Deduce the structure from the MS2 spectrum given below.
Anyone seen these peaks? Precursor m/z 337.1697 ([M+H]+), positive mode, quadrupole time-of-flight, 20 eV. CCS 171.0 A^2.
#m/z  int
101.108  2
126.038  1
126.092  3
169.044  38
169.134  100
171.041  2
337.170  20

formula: C16H24N4O2S
smiles: CC(CNC(=O)N1CCCN(C(=O)C2CC2)CC1)c1nccs1
